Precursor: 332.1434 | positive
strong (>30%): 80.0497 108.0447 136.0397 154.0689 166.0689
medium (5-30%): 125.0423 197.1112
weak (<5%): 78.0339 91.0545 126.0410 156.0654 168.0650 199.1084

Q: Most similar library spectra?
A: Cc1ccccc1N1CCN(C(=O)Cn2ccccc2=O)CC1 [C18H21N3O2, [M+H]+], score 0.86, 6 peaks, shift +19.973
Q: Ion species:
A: [M+H]+
Q: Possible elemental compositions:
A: C17H21N3O2S (+2.0 ppm), C13H21N3O7 (-5.5 ppm), C13H27ClFNO3S (-6.9 ppm), C18H22NO3P (+7.2 ppm), C10H22FN3O8 (-9.0 ppm); 53 CHNOPSFCl formulas within 10 ppm
Q: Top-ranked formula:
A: C17H21N3O2S
Q: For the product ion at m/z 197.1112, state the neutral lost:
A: C7H5NO2
Q: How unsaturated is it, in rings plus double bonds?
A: 9
Q: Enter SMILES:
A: Cc1nc2c(s1)CCCC2CN(C)C(=O)Cn1ccccc1=O
Q: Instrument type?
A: Bruker timsTOF Pro 2
Q: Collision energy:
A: 40 eV
Q: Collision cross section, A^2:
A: 170.1
